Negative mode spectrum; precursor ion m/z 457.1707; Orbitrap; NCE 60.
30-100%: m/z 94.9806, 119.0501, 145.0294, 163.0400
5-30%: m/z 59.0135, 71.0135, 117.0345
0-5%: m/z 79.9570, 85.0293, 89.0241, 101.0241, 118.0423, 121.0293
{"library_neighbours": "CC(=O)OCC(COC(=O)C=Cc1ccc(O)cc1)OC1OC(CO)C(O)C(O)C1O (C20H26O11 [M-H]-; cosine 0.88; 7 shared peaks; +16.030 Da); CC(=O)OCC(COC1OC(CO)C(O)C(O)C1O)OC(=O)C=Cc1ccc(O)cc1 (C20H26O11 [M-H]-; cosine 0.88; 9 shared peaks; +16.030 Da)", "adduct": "[M+HCOO]-", "neutral_mass": "412.1733", "formula": "C20H28O9", "precursor_ion": "C21H29O11-", "diagnostic_ions": "163.0400 = coumarate; 59.0135 = acetate or sugar cross-ring ion", "class": "Fatty acyl glycosides", "np_class": "Shikimates and Phenylpropanoids; Phenylpropanoids (C6-C3); Cinnamic acids and derivatives", "smiles": "CC(CC(C)OC1OC(CO)C(O)C(O)C1O)OC(=O)C=Cc1ccc(O)cc1", "reported_from": "Vaccinium myrtillus"}
